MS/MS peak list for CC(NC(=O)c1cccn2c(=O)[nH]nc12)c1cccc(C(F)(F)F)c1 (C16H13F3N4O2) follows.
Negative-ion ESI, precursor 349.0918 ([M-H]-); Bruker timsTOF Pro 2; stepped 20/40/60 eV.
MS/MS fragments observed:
78.036 16
106.030 14
133.028 2
134.036 100
349.092 91
CCS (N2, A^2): 183.8
